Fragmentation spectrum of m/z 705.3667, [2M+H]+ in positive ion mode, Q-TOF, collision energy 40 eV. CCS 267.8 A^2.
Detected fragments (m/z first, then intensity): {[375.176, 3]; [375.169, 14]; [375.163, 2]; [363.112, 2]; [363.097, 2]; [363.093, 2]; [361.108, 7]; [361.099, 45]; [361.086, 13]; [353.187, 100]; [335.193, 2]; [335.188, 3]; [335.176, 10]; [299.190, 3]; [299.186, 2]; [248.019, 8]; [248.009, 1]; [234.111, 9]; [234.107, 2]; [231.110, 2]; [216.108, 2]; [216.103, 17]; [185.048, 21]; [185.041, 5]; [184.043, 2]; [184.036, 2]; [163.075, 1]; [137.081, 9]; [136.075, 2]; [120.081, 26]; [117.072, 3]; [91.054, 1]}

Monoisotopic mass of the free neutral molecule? 352.1787
Which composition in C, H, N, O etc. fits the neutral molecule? C21H24N2O3
Precursor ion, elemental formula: C42H49N4O6+
Determine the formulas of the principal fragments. 353.187 C21H25N2O3+, 216.103 C13H14NO2+, 120.081 C8H10N+
SMILES: Cc1ccc(N2CC(C(=O)NCC(CO)c3ccccc3)CC2=O)cc1
Common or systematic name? N-(3-hydroxy-2-phenylpropyl)-1-(4-methylphenyl)-5-oxopyrrolidine-3-carboxamide
